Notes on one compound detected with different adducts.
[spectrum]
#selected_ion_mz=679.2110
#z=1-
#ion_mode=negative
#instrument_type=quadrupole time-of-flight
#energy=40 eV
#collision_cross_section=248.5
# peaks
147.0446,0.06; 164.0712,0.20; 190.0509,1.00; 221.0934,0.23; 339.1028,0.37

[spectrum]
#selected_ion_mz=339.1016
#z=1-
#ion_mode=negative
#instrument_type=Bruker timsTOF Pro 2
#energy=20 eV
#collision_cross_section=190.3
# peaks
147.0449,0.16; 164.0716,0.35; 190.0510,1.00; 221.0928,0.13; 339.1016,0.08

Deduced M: 340.1091 from 679.2110 as [2M-H]-; 340.1089 from 339.1016 as [M-H]-.
Question: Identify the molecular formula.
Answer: C15H20N2O5S
Question: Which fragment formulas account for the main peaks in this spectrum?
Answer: from the [2M-H]- precursor, 221.0934 C11H13N2O3-; 190.0509 C10H8NO3-; 164.0712 C9H10NO2-; 147.0446 C9H7O2-
Question: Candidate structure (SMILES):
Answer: N(C)(C(=O)NC(Cc1ccccc1)C(=O)O)C1CCS(=O)(=O)C1
